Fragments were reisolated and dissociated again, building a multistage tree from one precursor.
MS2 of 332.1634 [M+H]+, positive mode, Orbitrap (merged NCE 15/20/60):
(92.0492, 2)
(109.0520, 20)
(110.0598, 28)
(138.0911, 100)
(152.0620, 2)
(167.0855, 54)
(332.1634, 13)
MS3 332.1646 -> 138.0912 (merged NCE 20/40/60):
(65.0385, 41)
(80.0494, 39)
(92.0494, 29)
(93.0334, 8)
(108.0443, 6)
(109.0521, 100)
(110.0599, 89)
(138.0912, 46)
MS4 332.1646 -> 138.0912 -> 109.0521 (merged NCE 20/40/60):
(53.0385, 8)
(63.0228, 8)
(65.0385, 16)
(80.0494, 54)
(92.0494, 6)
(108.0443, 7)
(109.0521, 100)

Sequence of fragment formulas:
C22H22NO2+ -(C14H10O)-> C8H12NO+ -(C2H5)-> C6H7NO+
- MolecularFormula: C22H21NO2
- Proposed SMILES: CCOc1ccccc1NC(=O)Cc1ccc(-c2ccccc2)cc1
